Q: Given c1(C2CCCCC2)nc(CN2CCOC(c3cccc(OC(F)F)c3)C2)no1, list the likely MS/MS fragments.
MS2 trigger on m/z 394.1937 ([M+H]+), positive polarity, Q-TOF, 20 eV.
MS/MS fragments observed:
242.0991(100) (C12H14F2NO2+),
267.0938(2),
284.1210(11) (C13H16F2N3O2+),
394.1943(39) (C20H26F2N3O3+)
